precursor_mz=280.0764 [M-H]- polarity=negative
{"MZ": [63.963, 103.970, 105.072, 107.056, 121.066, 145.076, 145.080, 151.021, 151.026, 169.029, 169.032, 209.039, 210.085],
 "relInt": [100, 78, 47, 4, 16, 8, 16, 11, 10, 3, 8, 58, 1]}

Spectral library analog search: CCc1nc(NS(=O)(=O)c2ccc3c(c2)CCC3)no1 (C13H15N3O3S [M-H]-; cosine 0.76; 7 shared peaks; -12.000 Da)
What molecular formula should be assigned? C12H15N3O3S
Best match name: N-(5-ethyl-1,3,4-oxadiazol-2-yl)-2,4-dimethylbenzene-1-sulfonamide
Structure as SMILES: CCc1nnc(NS(=O)(=O)c2ccc(C)cc2C)o1
Instrument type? Bruker timsTOF Pro 2
CE: 60 eV
CCS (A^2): 164.7
